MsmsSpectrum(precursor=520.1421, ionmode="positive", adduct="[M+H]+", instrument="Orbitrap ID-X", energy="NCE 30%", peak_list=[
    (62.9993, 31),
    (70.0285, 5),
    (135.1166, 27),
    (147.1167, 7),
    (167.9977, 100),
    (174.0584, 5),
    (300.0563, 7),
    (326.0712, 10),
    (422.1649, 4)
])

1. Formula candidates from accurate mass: C16H31ClF4N3O5PS (+0.3 ppm), C23H32Cl2NO6P (+0.8 ppm), C14H32Cl2FN5O8S (+3.0 ppm); 237 CHNOPSFCl formulas within 5 ppm
2. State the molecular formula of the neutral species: C23H32Cl2NO6P
3. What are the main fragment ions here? 422.1649 C23H30Cl2NO2+; 326.0712 C16H18Cl2NO2+; 167.9977 C5H8Cl2NO+; 147.1167 C11H15+; 135.1166 C10H15+; 70.0285 C3H4NO+; 62.9993 CH4OP+
4. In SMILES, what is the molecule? CC12CCC3c4ccc(OC(=O)N(CCCl)CCCl)cc4CCC3C1CCC2OP(=O)(O)O
5. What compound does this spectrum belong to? Estramustine phosphate
